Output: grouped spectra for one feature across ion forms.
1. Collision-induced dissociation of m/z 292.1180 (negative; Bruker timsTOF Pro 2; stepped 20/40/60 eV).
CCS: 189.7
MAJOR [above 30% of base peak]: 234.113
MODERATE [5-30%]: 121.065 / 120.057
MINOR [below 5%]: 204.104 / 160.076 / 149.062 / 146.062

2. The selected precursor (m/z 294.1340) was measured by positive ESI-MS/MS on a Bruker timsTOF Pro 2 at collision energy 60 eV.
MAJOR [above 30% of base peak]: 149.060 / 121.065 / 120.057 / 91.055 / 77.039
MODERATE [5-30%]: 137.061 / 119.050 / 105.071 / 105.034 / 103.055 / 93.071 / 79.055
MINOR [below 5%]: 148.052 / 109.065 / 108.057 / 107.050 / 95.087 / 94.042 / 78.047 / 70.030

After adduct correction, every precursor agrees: 293.1253 from 292.1180 as [M-H]-, 293.1267 from 294.1340 as [M+H]+.
Q: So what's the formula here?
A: C15H19NO5
Q: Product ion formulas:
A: from the [M+H]+ precursor, 149.060 C9H9O2+, 121.065 C8H9O+, 120.057 C8H8O+, 91.055 C7H7+, 77.039 C6H5+
Q: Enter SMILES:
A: Cc1cc(C(=O)N2CCOCC2)cc(C)c1OCC(=O)O
Q: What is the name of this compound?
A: 2-[2,6-dimethyl-4-(morpholine-4-carbonyl)phenoxy]acetic acid
